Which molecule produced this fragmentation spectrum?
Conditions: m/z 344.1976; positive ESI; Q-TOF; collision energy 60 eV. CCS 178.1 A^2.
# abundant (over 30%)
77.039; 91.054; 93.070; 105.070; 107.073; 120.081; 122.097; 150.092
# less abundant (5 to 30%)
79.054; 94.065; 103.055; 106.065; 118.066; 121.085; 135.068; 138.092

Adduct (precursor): [M+H]+
Neutral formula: C19H25N3O3
SMILES: COCc1ccccc1CNC(=O)NCc1c(C)cc(C)nc1OC
Name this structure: 1-[(2-methoxy-4,6-dimethylpyridin-3-yl)methyl]-3-{[2-(methoxymethyl)phenyl]methyl}urea
